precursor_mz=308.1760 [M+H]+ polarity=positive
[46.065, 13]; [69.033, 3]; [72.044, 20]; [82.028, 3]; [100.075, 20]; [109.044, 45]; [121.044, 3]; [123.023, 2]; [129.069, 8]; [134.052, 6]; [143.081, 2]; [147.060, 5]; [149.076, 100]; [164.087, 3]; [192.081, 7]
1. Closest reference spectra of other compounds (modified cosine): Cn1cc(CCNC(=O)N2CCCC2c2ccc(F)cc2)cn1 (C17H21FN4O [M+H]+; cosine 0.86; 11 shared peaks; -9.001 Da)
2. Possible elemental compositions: C11H23ClFN7 (-0.1 ppm), C9H19F2N9O (+2.2 ppm), C16H22FN3O2 (-2.9 ppm); 7 CHNOPSFCl formulas within 5 ppm
3. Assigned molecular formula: C16H22FN3O2
4. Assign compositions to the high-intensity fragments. 192.081 C11H11FNO+; 149.076 C10H10F+; 134.052 C9H7F+; 129.069 C10H9+; 109.044 C7H6F+; 100.075 C5H10NO+; 72.044 C3H6NO+; 46.065 C2H8N+
5. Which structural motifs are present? amide, urea, benzene ring, pyrrolidine, aryl fluoride
6. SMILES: CN(C)C(=O)CCNC(=O)N1CCCC1c1cccc(F)c1
7. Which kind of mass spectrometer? Orbitrap ID-X
8. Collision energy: NCE 60%
